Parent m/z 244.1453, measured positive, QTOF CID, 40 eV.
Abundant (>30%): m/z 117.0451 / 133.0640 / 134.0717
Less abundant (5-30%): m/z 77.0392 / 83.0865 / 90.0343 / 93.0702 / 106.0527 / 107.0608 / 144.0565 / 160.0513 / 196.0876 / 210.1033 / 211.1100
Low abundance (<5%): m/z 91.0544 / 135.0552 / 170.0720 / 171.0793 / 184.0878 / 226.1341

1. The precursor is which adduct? [M+H]+
2. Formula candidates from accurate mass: C12H22NO2P (-3.3 ppm), C14H17N3O (+3.5 ppm), C9H17F4N3 (+8.9 ppm), C7H14FN9 (+9.9 ppm); 8 CHNOPSFCl formulas within 10 ppm
3. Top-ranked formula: C14H17N3O
4. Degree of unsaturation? 8
5. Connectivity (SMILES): C=C(C)CC(C)C(=O)Nc1cc2cc[nH]c2cn1
